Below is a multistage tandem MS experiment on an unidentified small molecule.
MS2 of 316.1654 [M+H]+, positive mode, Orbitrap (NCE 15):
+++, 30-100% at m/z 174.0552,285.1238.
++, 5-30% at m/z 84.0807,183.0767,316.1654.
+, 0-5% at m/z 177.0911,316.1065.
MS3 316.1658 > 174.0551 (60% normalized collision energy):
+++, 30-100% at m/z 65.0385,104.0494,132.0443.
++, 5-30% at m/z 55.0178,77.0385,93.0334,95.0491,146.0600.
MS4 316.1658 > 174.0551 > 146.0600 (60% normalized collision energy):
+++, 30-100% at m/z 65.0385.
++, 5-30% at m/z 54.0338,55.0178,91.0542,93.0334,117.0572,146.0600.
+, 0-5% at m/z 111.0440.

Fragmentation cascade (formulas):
C17H22N3O3+ -(C7H14N2O)-> C10H8NO2+ -(CO)-> C9H8NO+
Formula: C17H21N3O3
Smiles: CNC(=O)C1CCCCN1C(=O)CCc1nc2ccccc2o1
